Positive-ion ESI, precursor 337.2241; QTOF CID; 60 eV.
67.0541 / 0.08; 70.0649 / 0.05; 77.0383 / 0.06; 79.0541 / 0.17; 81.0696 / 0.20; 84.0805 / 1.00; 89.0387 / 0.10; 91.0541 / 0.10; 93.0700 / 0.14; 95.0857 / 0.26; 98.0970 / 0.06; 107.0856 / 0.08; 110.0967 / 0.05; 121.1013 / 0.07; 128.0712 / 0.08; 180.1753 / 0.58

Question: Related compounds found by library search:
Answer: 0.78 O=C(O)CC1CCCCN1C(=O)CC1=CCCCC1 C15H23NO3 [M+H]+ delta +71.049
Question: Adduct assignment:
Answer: [M+H]+
Question: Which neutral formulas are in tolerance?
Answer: C17H28N4O3 (+2.0 ppm), C17H36O2S2 (+3.4 ppm), C16H32O7 (+6.0 ppm), C14H32N4O3S (-8.0 ppm), C15H27F3N4O (+9.3 ppm); 18 CHNOPSFCl formulas within 10 ppm
Question: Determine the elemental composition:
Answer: C17H28N4O3
Question: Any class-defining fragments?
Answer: 84.0805 = tetrahydropyridinium (piperidine type)
Question: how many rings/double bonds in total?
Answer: 6
Question: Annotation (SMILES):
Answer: Cc1nonc1CNC(=O)N1CCCCC1C1CC(C)CCC1O
